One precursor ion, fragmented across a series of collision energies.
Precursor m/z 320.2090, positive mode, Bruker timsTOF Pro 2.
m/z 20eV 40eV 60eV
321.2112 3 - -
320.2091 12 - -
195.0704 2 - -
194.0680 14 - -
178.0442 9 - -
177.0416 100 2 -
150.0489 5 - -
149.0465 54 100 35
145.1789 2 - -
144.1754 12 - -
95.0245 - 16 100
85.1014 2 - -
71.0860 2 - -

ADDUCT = [M+H]+
FRAGMENTS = 194.0680 C7H8N5O2+, 177.0416 C7H5N4O2+, 149.0465 C6H5N4O+, 144.1754 C9H22N+
FORMULA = C16H25N5O2
NAME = N-(2,6-dimethylheptan-4-yl)-2-{4-oxo-4H,5H-pyrazolo[1,5-d][1,2,4]triazin-5-yl}acetamide
SMILES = CC(C)CC(CC(C)C)NC(=O)Cn1ncn2nccc2c1=O
